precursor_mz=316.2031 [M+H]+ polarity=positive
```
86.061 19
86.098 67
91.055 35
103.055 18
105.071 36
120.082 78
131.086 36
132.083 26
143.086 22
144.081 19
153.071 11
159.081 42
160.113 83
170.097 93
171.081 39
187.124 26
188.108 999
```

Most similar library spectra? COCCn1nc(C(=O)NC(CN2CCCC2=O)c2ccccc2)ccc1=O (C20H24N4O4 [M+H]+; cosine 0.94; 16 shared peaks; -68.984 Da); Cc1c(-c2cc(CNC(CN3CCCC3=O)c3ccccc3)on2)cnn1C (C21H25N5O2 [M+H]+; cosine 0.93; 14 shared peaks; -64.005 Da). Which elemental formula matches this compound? C18H25N3O2. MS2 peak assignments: 188.108 C12H14NO+; 171.081 C12H11O+; 170.097 C12H12N+; 160.113 C11H14N+; 159.081 C11H11O+; 120.082 C8H10N+; 105.071 C8H9+; 86.098 C5H12N+. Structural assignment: CN(C(=O)NC(CN1CCCC1=O)c1ccccc1)C1CCC1. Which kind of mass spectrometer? Bruker timsTOF Pro 2. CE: 40 eV. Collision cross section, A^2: 176.7.
